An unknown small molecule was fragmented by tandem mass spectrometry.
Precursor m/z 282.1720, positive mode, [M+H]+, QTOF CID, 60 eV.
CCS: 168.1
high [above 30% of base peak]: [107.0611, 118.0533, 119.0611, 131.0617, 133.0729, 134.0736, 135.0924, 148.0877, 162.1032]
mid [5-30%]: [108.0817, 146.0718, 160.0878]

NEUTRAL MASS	281.1640
PRECURSOR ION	C16H20N5+
FRAGMENTS	162.1032 C9H12N3+; 135.0924 C8H11N2+; 134.0736 C7H8N3+; 118.0533 C7H6N2+; 107.0611 C6H7N2+
FORMULA	C16H19N5
RDBE	10
GROUPS	aniline nitrogen; pyrrolidine; pyrimidine
SMILES	c1cnc(C2CCN(c3ncnc4c3CCCC4)C2)cn1
